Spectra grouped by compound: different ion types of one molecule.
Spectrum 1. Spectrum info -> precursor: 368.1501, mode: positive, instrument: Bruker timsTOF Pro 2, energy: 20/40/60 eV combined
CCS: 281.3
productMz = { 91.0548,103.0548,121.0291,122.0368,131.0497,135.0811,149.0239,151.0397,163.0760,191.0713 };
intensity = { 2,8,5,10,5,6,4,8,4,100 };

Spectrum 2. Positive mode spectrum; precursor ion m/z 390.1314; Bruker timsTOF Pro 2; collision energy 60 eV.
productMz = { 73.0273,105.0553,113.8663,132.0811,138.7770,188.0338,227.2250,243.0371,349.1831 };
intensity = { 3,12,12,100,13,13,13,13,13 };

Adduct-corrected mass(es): 367.1428 from 368.1501 as [M+H]+; 367.1422 from 390.1314 as [M+Na]+.
formula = C21H21NO5
fragments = from the [M+H]+ precursor, 191.0713 C11H11O3+; 151.0397 C8H7O3+; 135.0811 C9H11O+; 122.0368 C7H6O2+; 103.0548 C8H7+
smiles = C=CCOc1ccc(C(=O)NC2(C(=O)O)Cc3ccccc3C2)cc1OC
